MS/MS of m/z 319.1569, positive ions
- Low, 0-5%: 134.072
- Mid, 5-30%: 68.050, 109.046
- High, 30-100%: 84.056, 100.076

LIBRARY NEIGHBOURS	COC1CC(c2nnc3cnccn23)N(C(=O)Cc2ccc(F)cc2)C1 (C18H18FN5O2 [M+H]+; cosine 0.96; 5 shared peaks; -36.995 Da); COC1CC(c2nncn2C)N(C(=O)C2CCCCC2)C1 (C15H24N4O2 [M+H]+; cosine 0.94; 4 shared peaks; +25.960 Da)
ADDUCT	[M+H]+
NEUTRAL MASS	318.1492
CANDIDATE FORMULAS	C16H19FN4O2 (+1.3 ppm), C13H20F2N4O3 (-2.3 ppm), C11H19F5N4O (+5.4 ppm); 38 CHNOPSFCl formulas within 10 ppm
FORMULA	C16H19FN4O2
FRAGMENTS	109.046 C7H6F+, 100.076 C5H10NO+, 84.056 C3H6N3+
SMILES	COC1CC(c2nncn2C)N(C(=O)Cc2ccccc2F)C1
NAME	2-(2-fluorophenyl)-1-[(2S,4R)-4-methoxy-2-(4-methyl-4H-1,2,4-triazol-3-yl)pyrrolidin-1-yl]ethan-1-one
INSTRUMENT	Bruker timsTOF Pro 2
COLLISION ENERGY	40 eV
CCS	169.8
